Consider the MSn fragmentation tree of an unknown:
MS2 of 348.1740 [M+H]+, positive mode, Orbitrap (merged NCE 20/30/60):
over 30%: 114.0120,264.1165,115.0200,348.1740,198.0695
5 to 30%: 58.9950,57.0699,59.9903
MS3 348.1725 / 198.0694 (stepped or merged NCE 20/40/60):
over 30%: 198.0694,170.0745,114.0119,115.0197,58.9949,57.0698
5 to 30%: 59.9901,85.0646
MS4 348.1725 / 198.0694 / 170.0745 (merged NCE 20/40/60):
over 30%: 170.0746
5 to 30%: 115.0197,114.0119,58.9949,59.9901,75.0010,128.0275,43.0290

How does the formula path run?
C18H26N3O2S+, minus C10H14O gives C8H12N3OS+, minus CO gives C7H12N3S+
FORMULA: C18H25N3O2S
SMILES: CCCCC(=O)Nc1nnc(COc2ccc(C(C)(C)C)cc2)s1
